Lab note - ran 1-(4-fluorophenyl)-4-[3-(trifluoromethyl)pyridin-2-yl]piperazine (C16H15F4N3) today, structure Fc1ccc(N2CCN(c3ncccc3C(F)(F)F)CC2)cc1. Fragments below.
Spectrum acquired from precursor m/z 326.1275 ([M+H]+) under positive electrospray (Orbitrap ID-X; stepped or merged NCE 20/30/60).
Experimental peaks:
#Mass	Abund
189.063	999
326.127	751
169.057	544
138.071	221
136.056	107
128.031	85
149.051	81
91.054	40
118.065	30
109.045	26
215.079	22
